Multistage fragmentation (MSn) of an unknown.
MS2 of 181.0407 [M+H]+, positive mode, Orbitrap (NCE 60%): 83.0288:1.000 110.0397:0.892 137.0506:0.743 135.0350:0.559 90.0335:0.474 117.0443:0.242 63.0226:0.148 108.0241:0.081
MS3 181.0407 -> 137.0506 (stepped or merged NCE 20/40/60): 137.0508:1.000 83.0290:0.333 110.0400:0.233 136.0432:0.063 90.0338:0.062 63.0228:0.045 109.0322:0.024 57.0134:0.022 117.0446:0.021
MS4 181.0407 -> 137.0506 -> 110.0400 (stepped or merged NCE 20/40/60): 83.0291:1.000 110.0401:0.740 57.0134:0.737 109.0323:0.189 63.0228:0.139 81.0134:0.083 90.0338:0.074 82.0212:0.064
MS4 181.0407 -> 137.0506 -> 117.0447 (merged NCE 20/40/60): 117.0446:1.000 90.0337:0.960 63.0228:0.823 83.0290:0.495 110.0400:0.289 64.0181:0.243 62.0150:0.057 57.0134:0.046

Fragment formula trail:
C8H6FN2O2+ -(CO2)-> C7H6FN2+ -(CHN)-> C6H5FN+
C8H6FN2O2+ -(CO2)-> C7H6FN2+ -(FH)-> C7H5N2+
Elemental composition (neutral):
C8H5FN2O2
Best-matching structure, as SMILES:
O=C(O)c1cc2nc[nH]c2cc1F
So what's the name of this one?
5-fluoro-1H-1,3-benzodiazole-6-carboxylic acid
